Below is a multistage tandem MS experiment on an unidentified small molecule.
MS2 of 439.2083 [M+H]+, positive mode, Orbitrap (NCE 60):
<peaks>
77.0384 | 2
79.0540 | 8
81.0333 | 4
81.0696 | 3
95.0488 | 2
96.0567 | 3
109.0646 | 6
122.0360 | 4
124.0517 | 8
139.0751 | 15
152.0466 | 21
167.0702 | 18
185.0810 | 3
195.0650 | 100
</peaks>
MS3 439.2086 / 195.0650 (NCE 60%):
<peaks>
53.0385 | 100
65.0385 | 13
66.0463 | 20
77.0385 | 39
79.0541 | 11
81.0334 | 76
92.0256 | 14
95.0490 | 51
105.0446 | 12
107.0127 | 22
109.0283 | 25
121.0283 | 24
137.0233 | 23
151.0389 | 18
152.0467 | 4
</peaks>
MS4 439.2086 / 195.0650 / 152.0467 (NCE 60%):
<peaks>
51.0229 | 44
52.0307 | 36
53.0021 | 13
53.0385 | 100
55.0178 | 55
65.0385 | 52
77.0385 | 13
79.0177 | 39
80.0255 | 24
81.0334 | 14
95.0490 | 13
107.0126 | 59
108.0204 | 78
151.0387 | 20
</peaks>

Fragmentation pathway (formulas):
C22H27N6O4+, minus C12H16N6 gives C10H11O4+, minus C2H3O gives C8H8O3+
Question: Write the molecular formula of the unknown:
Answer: C22H26N6O4
Question: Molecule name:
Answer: 9-methyl-6-[5-(3,4,5-trimethoxybenzoyl)-octahydropyrrolo[3,4-c]pyrrol-2-yl]-9H-purine
Question: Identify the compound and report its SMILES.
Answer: COc1cc(C(=O)N2CC3CN(c4ncnc5c4ncn5C)CC3C2)cc(OC)c1OC
